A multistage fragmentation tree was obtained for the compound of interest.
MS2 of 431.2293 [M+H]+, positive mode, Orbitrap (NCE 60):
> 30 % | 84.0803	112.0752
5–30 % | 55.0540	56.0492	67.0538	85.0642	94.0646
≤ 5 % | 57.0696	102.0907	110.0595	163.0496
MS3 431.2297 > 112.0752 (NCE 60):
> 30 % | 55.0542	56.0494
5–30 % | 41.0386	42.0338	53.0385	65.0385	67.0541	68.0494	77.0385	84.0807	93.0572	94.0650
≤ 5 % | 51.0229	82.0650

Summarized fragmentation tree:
C22H31N4O5+ -(C16H21N3O4)-> C6H10NO+
- Molecular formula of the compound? C22H30N4O5
- Give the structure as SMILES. CCOc1ccc(-c2noc(N3CCC(C(=O)NCC4CCCO4)CC3)n2)cc1OC
- Compound: 1-[3-(4-ETHOXY-3-METHOXYPHENYL)-1,2,4-OXADIAZOL-5-YL]-N-[(OXOLAN-2-YL)METHYL]PIPERIDINE-4-CARBOXAMIDE
